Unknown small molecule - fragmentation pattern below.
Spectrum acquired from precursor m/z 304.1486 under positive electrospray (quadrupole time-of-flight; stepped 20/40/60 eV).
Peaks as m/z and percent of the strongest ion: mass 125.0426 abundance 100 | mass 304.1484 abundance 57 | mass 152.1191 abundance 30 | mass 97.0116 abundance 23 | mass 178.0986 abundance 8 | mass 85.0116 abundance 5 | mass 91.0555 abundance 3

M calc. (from [M+H]+): 304.1486 - 1.0073 = 303.1413 Da
Taking C16H21N3OS from the 29 candidates at 10 ppm (+2.6 ppm error, RDBE 8).
Taking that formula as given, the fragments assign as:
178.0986 C9H12N3O+, loss of C7H10S
152.1191 C8H14N3+, loss of C8H8OS
125.0426 C7H9S+, loss of C9H13N3O
85.0116 C4H5S+, loss of C12H17N3O
Matched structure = 2-methyl-1-[3-(1H-pyrazol-5-yl)piperidin-1-yl]-2-(thiophen-2-yl)propan-1-one, C16H21N3OS, CC(C)(C(=O)N1CCCC(c2ccn[nH]2)C1)c1cccs1
